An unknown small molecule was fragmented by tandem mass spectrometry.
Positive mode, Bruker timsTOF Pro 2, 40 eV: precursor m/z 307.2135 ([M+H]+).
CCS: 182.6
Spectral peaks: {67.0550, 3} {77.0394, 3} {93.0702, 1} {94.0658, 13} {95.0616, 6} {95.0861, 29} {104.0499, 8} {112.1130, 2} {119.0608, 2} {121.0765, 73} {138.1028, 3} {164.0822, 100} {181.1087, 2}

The [M+H]+ assignment implies a neutral mass of 307.2135 - 1.0073 = 306.2062 Da.
Exam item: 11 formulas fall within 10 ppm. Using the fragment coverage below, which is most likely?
C16H26N4O2 +2.1 ppm, 100%
C14H31N2O3P -3.3 ppm, 59%
C11H27ClN8 +4.9 ppm, 55%
Selected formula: C16H26N4O2 (error +2.1 ppm, RDBE 6).
Subformula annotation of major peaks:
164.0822 C8H10N3O+, loss of C8H17NO
121.0765 C7H9N2+, loss of C9H18N2O2
104.0499 C7H6N+, loss of C9H21N3O2
95.0861 C7H11+, loss of C9H16N4O2
94.0658 C6H8N+, loss of C10H19N3O2
So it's COCC1CCC(NC(=O)NC2CCc3[nH]cnc3C2)CC1, which fits C16H26N4O2.
